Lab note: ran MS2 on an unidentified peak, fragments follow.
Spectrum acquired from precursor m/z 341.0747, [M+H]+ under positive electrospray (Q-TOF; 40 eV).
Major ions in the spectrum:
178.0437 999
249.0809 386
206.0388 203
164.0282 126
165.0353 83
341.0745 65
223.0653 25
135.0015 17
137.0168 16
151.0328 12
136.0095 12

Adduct [M+H]+ -> M = 341.0747 - 1.0073 = 340.0674 Da
Mass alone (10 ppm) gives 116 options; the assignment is C13H16N4O3S2, error +3.1 ppm, RDBE 8.
Subformula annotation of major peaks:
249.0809 C11H13N4OS+, loss of C2H4O2S
206.0388 C9H8N3OS+, loss of C4H9NO2S
178.0437 C8H8N3S+, loss of C5H9NO3S
164.0282 C7H6N3S+, loss of C6H11NO3S
Spectrum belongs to N-(1,1-dioxo-1lambda6-thiolan-3-yl)-2-[methyl({thieno[3,2-d]pyrimidin-4-yl})amino]acetamide (C13H16N4O3S2); structure given as CN(CC(=O)NC1CCS(=O)(=O)C1)c1ncnc2ccsc12.
